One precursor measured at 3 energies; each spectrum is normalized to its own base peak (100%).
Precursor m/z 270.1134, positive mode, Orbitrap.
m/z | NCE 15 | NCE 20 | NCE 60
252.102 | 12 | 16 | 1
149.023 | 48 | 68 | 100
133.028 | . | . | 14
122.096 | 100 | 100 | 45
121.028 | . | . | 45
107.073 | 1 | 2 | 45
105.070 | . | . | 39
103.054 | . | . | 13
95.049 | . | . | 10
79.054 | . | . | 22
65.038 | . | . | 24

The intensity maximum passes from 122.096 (C8H12N+) at low energy to 149.023 (C8H5O3+) at high energy.
{"adduct": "[M+H]+", "fragments": "252.102 C16H14NO2+; 149.023 C8H5O3+; 133.028 C8H5O2+; 122.096 C8H12N+; 121.028 C7H5O2+; 107.073 C7H9N+; 105.070 C8H9+; 103.054 C8H7+", "formula": "C16H15NO3", "class": "Benzenoids > Benzene and substituted derivatives > Anilides", "smiles": "C(=O)(Nc1c(C)cccc1C)c1ccccc1C(=O)O", "name": "Ftaxilide"}
